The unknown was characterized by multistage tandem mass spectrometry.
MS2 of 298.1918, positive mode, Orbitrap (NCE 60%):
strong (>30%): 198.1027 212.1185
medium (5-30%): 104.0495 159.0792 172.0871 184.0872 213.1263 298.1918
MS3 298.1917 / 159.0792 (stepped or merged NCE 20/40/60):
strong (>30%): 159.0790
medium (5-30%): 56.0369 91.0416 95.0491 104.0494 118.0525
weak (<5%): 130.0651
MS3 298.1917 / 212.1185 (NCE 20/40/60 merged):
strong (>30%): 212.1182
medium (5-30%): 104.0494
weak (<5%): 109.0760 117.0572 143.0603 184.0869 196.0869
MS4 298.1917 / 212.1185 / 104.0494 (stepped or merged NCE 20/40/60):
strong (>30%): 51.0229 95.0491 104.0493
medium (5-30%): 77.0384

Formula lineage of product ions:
C18H24N3O+, minus C9H15O gives C9H9N3+
C18H24N3O+, minus C5H10O gives C13H14N3+
1. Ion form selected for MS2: [M+H]+
2. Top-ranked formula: C18H23N3O
3. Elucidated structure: c1ccc(-c2nnc3n2CCCCC3C2CCOCC2)cc1
